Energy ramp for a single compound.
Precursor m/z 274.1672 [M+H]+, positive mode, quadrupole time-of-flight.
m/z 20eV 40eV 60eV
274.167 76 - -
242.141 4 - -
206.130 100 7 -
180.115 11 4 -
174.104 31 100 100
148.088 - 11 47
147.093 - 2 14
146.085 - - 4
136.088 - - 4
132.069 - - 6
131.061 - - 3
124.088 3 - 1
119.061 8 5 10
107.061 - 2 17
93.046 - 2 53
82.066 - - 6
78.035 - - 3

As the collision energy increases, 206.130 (C11H16N3O+) gives way to 174.104 (C10H12N3+) as the dominant ion.
fragments: 206.130 C11H16N3O+, 180.115 C9H14N3O+, 174.104 C10H12N3+, 148.088 C8H10N3+, 147.093 C9H11N2+, 119.061 C7H7N2+, 107.061 C6H7N2+, 93.046 C5H5N2+
formula: C14H19N5O
smiles: COC1CC(c2ncc[nH]2)N(c2nc(C)cc(C)n2)C1
